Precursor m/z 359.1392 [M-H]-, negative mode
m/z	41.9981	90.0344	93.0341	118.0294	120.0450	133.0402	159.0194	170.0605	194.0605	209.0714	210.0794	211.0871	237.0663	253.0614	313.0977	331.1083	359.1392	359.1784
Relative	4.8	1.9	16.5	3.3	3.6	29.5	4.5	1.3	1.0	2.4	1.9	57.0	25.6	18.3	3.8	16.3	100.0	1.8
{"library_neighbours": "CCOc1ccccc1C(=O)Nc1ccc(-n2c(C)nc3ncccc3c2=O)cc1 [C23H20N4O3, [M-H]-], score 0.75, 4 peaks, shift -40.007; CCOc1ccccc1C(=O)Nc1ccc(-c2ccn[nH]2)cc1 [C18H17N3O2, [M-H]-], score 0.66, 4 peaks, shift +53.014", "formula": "C22H20N2O3", "smiles": "CCOc1ccccc1C(=O)Nc1cccc(NC(=O)c2ccccc2)c1", "instrument": "Orbitrap ID-X", "collision_energy": "stepped or merged NCE 20/45/60"}
